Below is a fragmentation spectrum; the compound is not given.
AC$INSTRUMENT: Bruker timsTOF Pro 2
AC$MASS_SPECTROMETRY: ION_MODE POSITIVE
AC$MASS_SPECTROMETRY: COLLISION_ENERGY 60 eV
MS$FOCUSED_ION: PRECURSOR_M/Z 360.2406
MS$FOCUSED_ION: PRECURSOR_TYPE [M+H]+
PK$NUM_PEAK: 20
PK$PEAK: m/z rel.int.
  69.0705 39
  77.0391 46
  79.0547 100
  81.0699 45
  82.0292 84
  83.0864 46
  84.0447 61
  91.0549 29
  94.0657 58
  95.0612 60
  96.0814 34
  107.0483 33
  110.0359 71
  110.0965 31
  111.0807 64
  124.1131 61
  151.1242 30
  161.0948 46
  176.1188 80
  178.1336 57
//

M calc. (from [M+H]+): 360.2406 - 1.0073 = 359.2333 Da
Only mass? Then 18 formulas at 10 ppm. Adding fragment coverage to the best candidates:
C16H30FN5O3 +0.2 ppm, 93%
C17H34N3O3P -1.3 ppm, 93%
C19H29N5O2 +3.3 ppm, 100%
C14H27F2N9 -6.7 ppm, 93%
Note: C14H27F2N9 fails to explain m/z 110.0359, but C19H29N5O2 accounts for it as C4H4N3O+.
Most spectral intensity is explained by C19H29N5O2; it sits at +3.3 ppm with RDBE 8.
Fragment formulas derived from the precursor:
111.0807 C7H11O+, loss of C12H19N5O
110.0359 C4H4N3O+, loss of C15H26N2O
84.0447 C4H6NO+, loss of C15H24N4O
82.0292 C4H4NO+, loss of C15H26N4O
79.0547 C6H7+, loss of C13H23N5O2
The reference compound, CC(C)C1(C(=O)NCC2CC3(CCC3)CN2C(=O)c2cn(C)nn2)CC1, has the formula C19H29N5O2.
